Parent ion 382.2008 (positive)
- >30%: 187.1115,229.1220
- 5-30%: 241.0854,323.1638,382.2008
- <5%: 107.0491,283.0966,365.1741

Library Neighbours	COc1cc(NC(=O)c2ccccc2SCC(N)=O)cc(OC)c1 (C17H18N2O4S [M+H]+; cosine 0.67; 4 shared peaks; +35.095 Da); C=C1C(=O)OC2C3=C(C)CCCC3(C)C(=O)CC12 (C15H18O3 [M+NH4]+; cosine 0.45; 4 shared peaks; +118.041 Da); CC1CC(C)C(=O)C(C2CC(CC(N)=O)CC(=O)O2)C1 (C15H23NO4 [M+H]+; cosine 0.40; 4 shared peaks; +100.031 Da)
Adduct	[M+NH4]+
Formula	C23H24O4
Precursor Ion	C23H28NO4+
Class	Diphenylmethanes
Smiles	CC(=O)Oc1ccc(C(=C2CCCCC2)c2ccc(OC(C)=O)cc2)cc1
Name	cyclofenil
Instrument	Orbitrap ID-X
Collision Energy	NCE 20%
